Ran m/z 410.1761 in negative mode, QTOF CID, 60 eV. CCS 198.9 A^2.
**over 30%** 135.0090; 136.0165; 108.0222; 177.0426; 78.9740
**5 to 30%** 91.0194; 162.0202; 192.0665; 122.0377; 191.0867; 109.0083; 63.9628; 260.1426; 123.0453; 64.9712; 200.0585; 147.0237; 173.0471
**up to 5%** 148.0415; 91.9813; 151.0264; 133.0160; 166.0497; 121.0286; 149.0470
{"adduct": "[M-H]-", "formula": "C19H29N3O5S", "fragments": "177.0426 C9H7NO3-, 162.0202 C8H4NO3-, 135.0090 C7H3O3-, 91.0194 C6H3O-, 78.9740 HNO2S-", "smiles": "COc1ccc(C(=O)N2CCN(S(=O)(=O)N(C)C3CCCCC3)CC2)c(O)c1"}
